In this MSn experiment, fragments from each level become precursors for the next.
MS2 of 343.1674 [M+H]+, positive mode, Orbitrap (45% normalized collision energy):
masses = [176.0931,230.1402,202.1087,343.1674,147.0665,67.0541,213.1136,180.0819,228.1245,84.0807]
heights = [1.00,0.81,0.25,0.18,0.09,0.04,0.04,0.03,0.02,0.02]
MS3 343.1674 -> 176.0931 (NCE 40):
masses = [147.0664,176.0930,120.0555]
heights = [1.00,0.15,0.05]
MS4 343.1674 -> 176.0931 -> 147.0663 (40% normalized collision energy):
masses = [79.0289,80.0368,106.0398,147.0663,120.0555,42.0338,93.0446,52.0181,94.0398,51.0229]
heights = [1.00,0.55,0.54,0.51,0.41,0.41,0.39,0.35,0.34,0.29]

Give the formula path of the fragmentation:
C17H20FN6O+ -(C9H10FNO)-> C8H10N5+ -(CH3N)-> C7H7N4+
Question: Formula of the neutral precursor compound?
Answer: C17H19FN6O
Question: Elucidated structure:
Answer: Cc1nc(N2CCC(COc3ccc(F)cn3)C2)c2cnn(C)c2n1
